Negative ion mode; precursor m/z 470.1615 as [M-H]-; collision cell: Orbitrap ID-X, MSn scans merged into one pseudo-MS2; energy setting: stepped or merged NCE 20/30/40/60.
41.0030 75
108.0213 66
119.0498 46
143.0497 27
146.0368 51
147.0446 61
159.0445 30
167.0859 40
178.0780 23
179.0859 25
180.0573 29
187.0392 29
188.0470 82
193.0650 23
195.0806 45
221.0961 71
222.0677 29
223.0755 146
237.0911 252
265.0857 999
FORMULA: C28H25NO6
FRAGMENTS: 265.0857 C17H13O3-, 237.0911 C16H13O2-, 223.0755 C15H11O2-
CLASS: Carboxylic acids and derivatives / Amino acids, peptides, and analogues
SMILES: Cc1c(Cc2ccccc2)c(=O)oc2cc(OCC(=O)NC(Cc3ccccc3)C(=O)O)ccc12
